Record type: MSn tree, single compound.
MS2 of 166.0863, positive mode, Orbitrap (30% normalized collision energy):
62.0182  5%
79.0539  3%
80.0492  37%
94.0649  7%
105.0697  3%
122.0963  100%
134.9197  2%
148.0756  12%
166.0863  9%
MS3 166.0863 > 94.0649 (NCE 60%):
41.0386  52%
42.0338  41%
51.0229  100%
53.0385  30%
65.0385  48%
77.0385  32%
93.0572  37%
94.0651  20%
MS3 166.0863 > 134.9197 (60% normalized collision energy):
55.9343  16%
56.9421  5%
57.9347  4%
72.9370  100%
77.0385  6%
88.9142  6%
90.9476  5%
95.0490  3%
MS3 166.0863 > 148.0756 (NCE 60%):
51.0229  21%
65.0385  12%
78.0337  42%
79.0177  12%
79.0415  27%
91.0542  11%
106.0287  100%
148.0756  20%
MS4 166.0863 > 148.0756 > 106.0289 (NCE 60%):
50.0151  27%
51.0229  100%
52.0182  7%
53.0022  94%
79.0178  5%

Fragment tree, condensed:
C9H12NO2+ -(C3H4O2)-> C6H8N+
C9H12NO2+ -(H2O)-> C9H10NO+ -(C3H6)-> C6H4NO+
Adduct: [M+H]+
Formula: C9H11NO2
Smiles: O=C(O)c1cc2n(c1)CCCC2
